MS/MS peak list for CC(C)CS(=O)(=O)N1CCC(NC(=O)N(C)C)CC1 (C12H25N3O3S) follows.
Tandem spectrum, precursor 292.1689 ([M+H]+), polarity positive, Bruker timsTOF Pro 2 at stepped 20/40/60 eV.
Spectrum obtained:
strong (>30%): 72.0446 [C3H6NO+] 122.0720 [C6H8N3+]
medium (5-30%): 84.0810 [C5H10N+] 95.0500 [C6H7O+] 111.0444 127.0869 [C6H11N2O+] 150.0586 [C5H12NO2S+] 204.1061 [C9H18NO2S+] 247.1134 [C10H19N2O3S+] 292.1692 [C12H26N3O3S+]
weak (<5%): 67.0548 [C5H7+] 68.0495 [C4H6N+] 82.0652 [C5H8N+] 148.0436 [C5H10NO2S+] 159.0128
CCS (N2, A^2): 164.2
